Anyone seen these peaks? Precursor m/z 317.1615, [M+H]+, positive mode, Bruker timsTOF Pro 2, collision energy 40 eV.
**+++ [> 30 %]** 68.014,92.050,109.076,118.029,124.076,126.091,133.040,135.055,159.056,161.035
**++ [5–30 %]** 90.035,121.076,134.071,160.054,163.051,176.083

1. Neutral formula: C16H20N4O3
2. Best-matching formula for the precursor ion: C16H21N4O3+
3. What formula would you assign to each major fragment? 161.035 C8H5N2O2+; 159.056 C9H7N2O+; 135.055 C7H7N2O+; 133.040 C7H5N2O+; 109.076 C6H9N2+
4. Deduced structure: CCC(C)c1cc(C(=O)Nc2cccc(NC(=O)NC)c2)on1
